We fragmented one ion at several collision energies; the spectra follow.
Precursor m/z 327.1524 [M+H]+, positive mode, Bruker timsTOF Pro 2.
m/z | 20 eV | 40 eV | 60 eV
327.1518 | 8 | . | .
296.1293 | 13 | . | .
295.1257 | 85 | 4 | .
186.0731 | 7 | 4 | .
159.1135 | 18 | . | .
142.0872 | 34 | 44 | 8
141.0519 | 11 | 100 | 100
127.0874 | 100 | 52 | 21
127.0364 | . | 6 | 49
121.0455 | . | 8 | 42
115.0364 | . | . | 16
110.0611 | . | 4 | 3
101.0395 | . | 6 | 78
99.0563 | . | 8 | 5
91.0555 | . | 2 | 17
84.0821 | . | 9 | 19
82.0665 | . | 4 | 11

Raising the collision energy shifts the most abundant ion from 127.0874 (C6H11N2O+) to 141.0519 (C8H7F2+).
Question: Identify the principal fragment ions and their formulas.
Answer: 295.1257 C15H17F2N2O2+, 159.1135 C7H15N2O2+, 142.0872 C7H12NO2+, 141.0519 C8H7F2+, 127.0874 C6H11N2O+, 127.0364 C7H5F2+, 115.0364 C6H5F2+, 84.0821 C5H10N+
Question: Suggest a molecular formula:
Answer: C16H20F2N2O3
Question: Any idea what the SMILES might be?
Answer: Fc1cccc(CCC(=O)NC2CCN(C(=O)OC)CC2)c1F
